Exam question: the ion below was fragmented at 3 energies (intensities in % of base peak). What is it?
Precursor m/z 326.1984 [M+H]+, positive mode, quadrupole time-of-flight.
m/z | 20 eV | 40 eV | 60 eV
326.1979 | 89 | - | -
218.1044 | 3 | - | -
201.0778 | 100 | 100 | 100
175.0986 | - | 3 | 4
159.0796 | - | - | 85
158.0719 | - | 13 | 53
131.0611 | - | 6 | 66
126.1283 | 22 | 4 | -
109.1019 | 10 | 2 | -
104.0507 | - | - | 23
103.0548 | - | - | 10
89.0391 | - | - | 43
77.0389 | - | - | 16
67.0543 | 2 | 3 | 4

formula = C18H23N5O
smiles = O=C(NCc1cccc(-n2cncn2)c1)NCC(C1CC1)C1CC1
